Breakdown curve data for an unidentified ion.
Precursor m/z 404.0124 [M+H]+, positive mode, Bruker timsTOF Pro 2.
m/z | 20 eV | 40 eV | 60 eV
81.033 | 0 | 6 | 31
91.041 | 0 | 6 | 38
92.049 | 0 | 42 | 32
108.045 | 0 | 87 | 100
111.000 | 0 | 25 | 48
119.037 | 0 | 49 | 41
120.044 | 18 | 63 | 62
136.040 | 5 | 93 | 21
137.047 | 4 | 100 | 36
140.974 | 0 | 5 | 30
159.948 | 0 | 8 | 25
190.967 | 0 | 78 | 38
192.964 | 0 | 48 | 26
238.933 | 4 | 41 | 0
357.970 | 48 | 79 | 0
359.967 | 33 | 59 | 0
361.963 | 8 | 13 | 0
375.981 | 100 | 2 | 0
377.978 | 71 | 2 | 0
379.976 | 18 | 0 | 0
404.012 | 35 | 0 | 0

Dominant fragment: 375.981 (C14H12Cl2NO5S+) at low energy, 108.045 (C6H6NO+) at high energy.
FORMULA: C16H15Cl2NO5S
SMILES: CCOC(=O)c1ccc(NS(=O)(=O)c2ccc(Cl)c(Cl)c2OC)cc1
